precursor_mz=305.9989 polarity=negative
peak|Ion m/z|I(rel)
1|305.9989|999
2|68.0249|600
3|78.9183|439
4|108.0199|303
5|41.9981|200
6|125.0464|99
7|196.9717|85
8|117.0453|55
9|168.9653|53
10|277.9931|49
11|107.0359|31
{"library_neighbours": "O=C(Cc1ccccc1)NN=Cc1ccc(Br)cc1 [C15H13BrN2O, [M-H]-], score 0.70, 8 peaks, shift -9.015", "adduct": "[M-H]-", "formula": "C11H10BrN5O", "fragments": "108.0199 C4H2N3O-, 78.9183 Br-, 68.0249 C2H2N3-", "diagnostic_ions": "78.9183 = bromide, 41.9981 = cyanate", "smiles": "O=C(Cn1cncn1)NN=Cc1cccc(Br)c1", "name": "N'-(3-bromobenzylidene)-2-(1H-1,2,4-triazol-1-yl)acetohydrazide", "instrument": "Orbitrap ID-X", "collision_energy": "merged NCE 20/30/60"}
